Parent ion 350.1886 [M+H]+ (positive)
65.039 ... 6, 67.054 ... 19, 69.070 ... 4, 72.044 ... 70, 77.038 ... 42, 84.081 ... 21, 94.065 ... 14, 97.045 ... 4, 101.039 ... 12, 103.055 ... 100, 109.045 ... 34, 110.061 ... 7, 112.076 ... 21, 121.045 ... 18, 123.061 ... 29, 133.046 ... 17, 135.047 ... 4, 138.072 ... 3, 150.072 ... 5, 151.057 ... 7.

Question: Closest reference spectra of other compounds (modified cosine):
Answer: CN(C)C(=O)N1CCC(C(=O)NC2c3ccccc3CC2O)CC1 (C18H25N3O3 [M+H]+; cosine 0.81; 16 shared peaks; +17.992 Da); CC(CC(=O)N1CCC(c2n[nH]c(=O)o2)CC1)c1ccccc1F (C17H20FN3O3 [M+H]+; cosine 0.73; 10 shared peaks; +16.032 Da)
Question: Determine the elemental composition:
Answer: C18H24FN3O3
Question: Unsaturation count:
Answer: 8
Question: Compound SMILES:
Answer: CN(C)C(=O)N1CCC(C(=O)NC2(c3ccccc3F)COC2)CC1
Question: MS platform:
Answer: Bruker timsTOF Pro 2
Question: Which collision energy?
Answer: 60 eV
Question: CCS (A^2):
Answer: 178.8
